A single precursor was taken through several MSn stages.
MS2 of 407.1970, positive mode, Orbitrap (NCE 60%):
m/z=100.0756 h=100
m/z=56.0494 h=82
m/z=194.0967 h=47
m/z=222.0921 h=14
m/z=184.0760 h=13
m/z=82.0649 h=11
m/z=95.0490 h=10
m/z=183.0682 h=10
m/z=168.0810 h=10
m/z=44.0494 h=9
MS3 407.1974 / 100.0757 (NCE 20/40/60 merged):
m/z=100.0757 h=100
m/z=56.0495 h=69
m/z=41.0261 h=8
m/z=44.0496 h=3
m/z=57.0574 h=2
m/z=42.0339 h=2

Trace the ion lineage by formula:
C24H27N2O4+, minus C19H17NO3 gives C5H10NO+
{"adduct": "[M+H]+", "formula": "C24H26N2O4", "name": "carvedilol", "smiles": "N(CCOc1ccccc1OC)CC(O)COc1cccc2[nH]c3ccccc3c12"}
